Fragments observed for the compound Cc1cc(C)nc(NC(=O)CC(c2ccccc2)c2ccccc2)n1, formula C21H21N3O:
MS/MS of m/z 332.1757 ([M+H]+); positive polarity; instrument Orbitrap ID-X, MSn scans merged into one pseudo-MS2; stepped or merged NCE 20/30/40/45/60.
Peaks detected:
Mass: 124.087, 332.174, 195.079, 167.086, 67.029, 152.062, 165.070
norm. int.: 100, 35, 35, 31, 30, 21, 21
